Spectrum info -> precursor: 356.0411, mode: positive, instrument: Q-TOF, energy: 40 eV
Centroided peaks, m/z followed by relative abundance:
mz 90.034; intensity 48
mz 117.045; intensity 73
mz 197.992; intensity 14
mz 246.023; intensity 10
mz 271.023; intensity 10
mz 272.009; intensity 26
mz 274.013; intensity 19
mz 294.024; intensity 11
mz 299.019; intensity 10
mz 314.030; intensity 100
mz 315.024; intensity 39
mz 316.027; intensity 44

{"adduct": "[M+H]+", "formula": "C15H9ClF3N3O2", "smiles": "FC(F)(F)c1cnc(Oc2ccc(-c3noc(C)n3)cc2)c(Cl)c1"}
